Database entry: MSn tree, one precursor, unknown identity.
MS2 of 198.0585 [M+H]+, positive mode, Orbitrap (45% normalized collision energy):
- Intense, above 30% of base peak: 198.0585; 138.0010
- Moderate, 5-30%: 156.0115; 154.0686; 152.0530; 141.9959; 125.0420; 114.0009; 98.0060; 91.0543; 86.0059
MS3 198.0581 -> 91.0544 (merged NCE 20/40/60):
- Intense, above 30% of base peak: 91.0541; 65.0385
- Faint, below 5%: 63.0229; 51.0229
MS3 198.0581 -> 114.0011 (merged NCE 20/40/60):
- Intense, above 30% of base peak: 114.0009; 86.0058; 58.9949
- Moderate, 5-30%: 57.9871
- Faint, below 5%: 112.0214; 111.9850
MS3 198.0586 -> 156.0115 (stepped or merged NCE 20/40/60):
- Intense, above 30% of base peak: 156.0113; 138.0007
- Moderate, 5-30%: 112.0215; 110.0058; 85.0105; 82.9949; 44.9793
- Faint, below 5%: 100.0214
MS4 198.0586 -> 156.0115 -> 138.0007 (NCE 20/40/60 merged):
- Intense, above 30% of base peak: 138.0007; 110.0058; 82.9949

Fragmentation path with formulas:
C9H12NO2S+ -(C5H8O)-> C4H4NOS+
C9H12NO2S+ -(C3H6)-> C6H6NO2S+ -(H2O)-> C6H4NOS+
Formula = C9H11NO2S
Smiles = O=C(O)c1scnc1C1CCCC1
